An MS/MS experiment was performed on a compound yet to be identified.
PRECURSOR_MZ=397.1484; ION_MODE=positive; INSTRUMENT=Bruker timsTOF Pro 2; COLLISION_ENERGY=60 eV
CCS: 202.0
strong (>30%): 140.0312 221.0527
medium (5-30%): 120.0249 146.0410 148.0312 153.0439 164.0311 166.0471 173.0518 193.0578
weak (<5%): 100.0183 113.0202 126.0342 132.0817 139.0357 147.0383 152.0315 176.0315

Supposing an [M+H]+ ion, M works out to 397.1484 - 1.0073 = 396.1411 Da.
With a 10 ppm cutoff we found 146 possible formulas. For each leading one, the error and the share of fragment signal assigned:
C18H19F3N4O3 +0.5 ppm, 100%
C14H18F2N10S +1.7 ppm, 100%
C21H18F2N4O2 +3.4 ppm, 100%
No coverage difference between C21H18F2N4O2 and C18H19F3N4O3 was observed; formula = C21H18F2N4O2 (+3.4 ppm, RDBE 14).
What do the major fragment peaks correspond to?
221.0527 C11H7F2N2O+, loss of C10H12N2O
193.0578 C10H7F2N2+, loss of C11H12N2O2
176.0315 C10H4F2N+, loss of C11H15N3O2
164.0311 C9H4F2N+, loss of C12H15N3O2
153.0439 C10H5N2+, loss of C11H14F2N2O2
Parts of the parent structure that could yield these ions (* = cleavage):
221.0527 *C(=O)c1nn(-c2c(F)cccc2F)cc1C
193.0578 *c1nn(-c2c(F)cccc2F)cc1C
The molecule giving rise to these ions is Cc1cn(-c2c(F)cccc2F)nc1C(=O)Nc1ccc2c(c1)C(=O)N(C)CC2 (C21H18F2N4O2).
